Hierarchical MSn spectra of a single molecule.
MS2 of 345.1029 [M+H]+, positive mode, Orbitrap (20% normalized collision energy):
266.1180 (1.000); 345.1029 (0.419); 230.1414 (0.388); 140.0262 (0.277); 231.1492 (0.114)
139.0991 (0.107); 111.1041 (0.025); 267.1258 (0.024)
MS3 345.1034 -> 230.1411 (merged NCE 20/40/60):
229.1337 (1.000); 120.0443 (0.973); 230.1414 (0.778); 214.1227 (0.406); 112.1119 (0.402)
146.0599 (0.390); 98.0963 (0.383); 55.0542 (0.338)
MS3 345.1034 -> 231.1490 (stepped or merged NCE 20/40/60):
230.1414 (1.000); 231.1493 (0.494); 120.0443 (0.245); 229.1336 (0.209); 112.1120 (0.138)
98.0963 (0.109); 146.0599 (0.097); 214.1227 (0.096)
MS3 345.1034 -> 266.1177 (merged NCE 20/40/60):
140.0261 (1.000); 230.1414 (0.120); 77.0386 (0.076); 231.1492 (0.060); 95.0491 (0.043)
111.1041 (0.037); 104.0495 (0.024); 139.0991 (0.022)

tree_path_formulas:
C15H22ClN2O3S+ -(CH4ClO2S)-> C14H18N2O+
C15H22ClN2O3S+ -(CH3ClO2S)-> C14H19N2O+
C15H22ClN2O3S+ -(CH3O2S)-> C14H19ClN2O+
Formula	C15H21ClN2O3S
Name	N-(2-chlorophenyl)-N-[2-(4-methyl-1-piperidinyl)-2-oxoethyl]methanesulfonamide
Smiles	CS(=O)(=O)N(CC(=O)N1CCC(C)CC1)c1ccccc1Cl
